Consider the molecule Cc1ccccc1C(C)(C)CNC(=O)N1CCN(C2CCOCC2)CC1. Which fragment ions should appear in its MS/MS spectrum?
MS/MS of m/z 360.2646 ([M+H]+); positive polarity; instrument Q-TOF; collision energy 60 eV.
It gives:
DOMINANT: 171.1498	105.0706	99.0925	87.0925
INTERMEDIATE: 119.0499	91.0550	84.0690	70.0660
